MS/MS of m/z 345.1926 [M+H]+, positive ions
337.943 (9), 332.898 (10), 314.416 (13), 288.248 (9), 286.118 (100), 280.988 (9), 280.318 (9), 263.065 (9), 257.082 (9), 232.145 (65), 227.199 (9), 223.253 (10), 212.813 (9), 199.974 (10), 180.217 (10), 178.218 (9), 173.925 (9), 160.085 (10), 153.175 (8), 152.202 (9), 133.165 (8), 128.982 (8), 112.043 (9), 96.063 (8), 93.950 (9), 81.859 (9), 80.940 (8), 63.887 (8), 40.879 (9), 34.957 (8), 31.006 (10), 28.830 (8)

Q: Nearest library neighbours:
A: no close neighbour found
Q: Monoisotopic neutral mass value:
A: 344.1848
Q: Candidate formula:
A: C18H24N4O3
Q: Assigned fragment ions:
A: 286.118 C15H16N3O3+, 232.145 C13H18N3O+
Q: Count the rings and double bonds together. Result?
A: 9
Q: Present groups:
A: amide; aniline nitrogen; benzene ring; pyrimidine
Q: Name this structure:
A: 4-{[(1,3-dimethyl-2,6-dioxo-1,2,3,6-tetrahydropyrimidin-4-yl)methyl]amino}-3-methyl-N-(propan-2-yl)benzamide
Q: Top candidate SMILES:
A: Cc1cc(C(=O)NC(C)C)ccc1NCc1cc(=O)n(C)c(=O)n1C
Q: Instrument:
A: Bruker timsTOF Pro 2
Q: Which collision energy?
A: stepped 20/40/60 eV
Q: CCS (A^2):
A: 203.7
